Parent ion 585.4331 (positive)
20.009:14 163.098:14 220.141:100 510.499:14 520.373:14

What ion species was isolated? [2M+Na]+. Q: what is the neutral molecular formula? C14H27N5O. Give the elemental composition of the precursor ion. C28H54N10NaO2+. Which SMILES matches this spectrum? CC(C(=O)NC(C)C(C)(C)C)n1nnnc1C(C)(C)C. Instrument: Bruker timsTOF Pro 2. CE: 60 eV. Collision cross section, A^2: 242.5.
